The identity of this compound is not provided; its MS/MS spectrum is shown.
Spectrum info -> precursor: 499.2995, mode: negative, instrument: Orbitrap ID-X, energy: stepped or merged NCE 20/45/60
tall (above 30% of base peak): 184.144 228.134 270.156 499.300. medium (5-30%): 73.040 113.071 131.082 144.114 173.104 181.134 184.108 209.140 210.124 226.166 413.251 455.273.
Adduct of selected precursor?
[M-H]-
Molecular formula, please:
C21H40N8O6
Structure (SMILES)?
CC(O)C(N)C(=O)NC(CCCCN)C(=O)N1CCCC1C(=O)NC(CCCN=C(N)N)C(=O)O
Which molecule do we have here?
Tuftsin
